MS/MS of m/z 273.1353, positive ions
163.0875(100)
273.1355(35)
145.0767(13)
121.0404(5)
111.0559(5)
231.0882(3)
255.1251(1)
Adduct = [M+H]+
Formula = C14H16N4O2
Smiles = CC(C)Nc1ncccc1C(=O)Nc1ncccc1O
Instrument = Bruker timsTOF Pro 2
Collision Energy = 20 eV
Ccs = 164.4
